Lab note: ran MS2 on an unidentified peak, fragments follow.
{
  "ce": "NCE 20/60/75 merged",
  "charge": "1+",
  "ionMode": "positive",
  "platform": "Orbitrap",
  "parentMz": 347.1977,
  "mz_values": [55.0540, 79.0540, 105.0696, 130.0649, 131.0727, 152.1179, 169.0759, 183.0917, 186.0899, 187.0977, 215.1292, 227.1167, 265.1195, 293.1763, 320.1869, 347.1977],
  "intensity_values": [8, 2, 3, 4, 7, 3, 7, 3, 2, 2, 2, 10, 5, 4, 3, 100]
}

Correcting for [M+H]+, the parent compound comes out at 347.1977 - 1.0073 = 346.1904 Da.
At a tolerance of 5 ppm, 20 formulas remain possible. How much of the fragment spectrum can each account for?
C12H23F5N6 0.0 ppm, 60%
C16H27FN2O5 +0.1 ppm, 53%
C20H22N6 -0.5 ppm, 100%
C17H23FN6O -3.8 ppm, 89%
Most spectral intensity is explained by C20H22N6; it sits at -0.5 ppm with RDBE 13.
Taking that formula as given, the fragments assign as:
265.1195 C14H13N6+, loss of C6H10
55.0540 C4H7+, loss of C16H16N6
Matched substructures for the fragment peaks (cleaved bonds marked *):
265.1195 *c1nc2c3cnn(-c4cc(C)ccc4C)c3ncn2n1
Formula C20H22N6 - structure Cc1ccc(C)c(-n2ncc3c2ncn2nc(C4CCCCC4)nc32)c1.
